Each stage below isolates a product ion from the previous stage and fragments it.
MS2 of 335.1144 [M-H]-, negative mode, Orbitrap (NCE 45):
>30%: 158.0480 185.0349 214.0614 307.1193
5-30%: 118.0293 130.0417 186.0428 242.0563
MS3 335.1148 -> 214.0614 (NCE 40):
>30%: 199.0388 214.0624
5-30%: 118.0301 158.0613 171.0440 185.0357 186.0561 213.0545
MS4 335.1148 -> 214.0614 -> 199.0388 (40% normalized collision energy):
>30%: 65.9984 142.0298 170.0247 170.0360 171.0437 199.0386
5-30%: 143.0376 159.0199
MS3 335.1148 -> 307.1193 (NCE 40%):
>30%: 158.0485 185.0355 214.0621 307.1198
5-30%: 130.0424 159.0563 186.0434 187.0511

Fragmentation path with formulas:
C18H15N4O3- -(C7H7NO)-> C11H8N3O2- -(CH3)-> C10H5N3O2-
C18H15N4O3- -(CO)-> C17H15N4O2-
Question: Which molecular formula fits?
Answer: C18H16N4O3
Question: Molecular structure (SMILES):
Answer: CN(Cc1ccncc1)C(=O)c1cn[nH]c1-c1ccc2c(c1)OCO2
